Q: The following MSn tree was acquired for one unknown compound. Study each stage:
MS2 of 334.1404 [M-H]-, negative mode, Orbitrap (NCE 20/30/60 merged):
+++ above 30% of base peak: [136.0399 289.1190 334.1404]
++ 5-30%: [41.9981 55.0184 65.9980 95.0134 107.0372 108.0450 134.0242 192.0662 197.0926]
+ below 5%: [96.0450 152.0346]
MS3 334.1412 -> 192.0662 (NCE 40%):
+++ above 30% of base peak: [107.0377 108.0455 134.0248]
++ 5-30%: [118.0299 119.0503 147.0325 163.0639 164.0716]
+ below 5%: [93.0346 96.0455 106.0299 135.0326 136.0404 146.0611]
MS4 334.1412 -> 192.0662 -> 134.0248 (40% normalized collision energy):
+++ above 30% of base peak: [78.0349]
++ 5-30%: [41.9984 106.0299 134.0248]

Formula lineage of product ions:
C16H20N3O5- -(C6H10N2O2)-> C10H10NO3- -(C3H6O)-> C7H4NO2-
formula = C16H21N3O5
smiles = CC(C(=O)Nc1ccc2c(c1)OCO2)N1CCCC(O)(C(N)=O)C1
